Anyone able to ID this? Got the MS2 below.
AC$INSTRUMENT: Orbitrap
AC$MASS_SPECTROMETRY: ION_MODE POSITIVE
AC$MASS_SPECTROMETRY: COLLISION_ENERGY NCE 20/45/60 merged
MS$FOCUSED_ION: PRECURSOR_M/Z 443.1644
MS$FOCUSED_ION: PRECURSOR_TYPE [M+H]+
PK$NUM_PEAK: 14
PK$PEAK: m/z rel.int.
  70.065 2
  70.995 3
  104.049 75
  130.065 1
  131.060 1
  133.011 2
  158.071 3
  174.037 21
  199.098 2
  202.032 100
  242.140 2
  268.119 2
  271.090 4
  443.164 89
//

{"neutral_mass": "442.1576", "precursor_ion": "C24H23N6OS+", "fragments": "271.090 C15H15N2OS+; 202.032 C11H8NOS+; 174.037 C10H8NS+; 158.071 C9H8N3+", "formula": "C24H22N6OS", "rdbe": "17", "groups": "amide; aniline nitrogen; benzene ring; pyridine; piperazine; thiazole", "smiles": "Cc1nc(-c2ccccc2)sc1C(=O)N1CCN(c2ccc(-c3ccncc3)nn2)CC1"}
